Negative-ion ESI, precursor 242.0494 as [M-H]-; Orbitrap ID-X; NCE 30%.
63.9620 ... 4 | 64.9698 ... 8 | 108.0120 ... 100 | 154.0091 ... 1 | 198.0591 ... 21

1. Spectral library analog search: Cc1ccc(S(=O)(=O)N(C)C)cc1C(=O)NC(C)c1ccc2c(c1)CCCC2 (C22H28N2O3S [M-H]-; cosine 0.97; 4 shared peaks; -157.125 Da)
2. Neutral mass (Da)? 243.0565
3. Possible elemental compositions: C10H13NO4S (+0.6 ppm), C13H10ClN3 (+1.4 ppm), C7H14FNO5S (-4.1 ppm); 10 CHNOPSFCl formulas within 5 ppm
4. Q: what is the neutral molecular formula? C10H13NO4S
5. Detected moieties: carboxylic acid, sulfonamide, benzene ring
6. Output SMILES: Cc1ccc(S(=O)(=O)N(C)C)cc1C(=O)O
